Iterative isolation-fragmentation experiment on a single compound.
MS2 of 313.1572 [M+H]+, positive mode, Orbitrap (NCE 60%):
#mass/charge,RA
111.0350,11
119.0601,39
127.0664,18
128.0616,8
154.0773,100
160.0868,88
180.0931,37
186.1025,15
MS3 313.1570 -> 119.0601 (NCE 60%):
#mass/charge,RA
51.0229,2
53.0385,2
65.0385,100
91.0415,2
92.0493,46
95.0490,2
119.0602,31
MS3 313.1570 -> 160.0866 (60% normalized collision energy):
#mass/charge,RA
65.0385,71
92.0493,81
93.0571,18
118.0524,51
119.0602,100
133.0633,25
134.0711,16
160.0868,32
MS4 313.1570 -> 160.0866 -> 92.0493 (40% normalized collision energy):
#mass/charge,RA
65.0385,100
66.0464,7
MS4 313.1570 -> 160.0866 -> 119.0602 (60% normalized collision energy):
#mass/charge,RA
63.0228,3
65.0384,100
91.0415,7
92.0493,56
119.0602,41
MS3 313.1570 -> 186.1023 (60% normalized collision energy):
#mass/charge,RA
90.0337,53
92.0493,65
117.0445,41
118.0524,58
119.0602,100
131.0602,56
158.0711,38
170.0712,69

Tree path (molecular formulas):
C16H18FN6+ -(C9H11FN4)-> C7H7N2+
C16H18FN6+ -(C7H8FN3)-> C9H10N3+ -(C2H3N)-> C7H7N2+
C16H18FN6+ -(C5H6FN3)-> C11H12N3+
1. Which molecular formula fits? C16H17FN6
2. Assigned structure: Cc1ncnc(N2CCN(c3nc4ccccc4[nH]3)CC2)c1F
